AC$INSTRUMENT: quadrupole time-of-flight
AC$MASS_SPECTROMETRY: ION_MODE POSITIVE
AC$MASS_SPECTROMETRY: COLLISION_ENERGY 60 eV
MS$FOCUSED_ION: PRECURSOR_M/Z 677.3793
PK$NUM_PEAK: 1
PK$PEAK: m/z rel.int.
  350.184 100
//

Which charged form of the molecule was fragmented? [2M+Na]+. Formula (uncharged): C19H25N3O2. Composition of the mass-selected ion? C38H50N6NaO4+. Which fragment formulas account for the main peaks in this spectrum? 350.184 C19H25N3NaO2+.
